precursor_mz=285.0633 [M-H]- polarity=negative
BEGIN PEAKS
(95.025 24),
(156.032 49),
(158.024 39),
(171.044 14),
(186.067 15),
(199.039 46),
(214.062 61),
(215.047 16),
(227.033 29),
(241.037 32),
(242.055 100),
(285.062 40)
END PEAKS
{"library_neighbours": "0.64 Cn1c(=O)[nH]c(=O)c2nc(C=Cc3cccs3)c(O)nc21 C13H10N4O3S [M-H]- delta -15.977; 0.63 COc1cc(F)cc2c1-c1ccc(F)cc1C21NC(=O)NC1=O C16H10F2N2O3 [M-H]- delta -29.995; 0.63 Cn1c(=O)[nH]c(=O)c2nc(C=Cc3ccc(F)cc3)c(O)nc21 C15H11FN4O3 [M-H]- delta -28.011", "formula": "C13H10N4O4", "fragments": "241.037 C11H5N4O3-", "smiles": "Cn1c(=O)[nH]c(=O)c2nc(C=Cc3ccco3)c(O)nc21", "name": "6-[2-(furan-2-yl)ethenyl]-7-hydroxy-1-methyl-1,2,3,4-tetrahydropteridine-2,4-dione", "instrument": "Bruker timsTOF Pro 2", "collision_energy": "40 eV", "ccs": "161.1"}
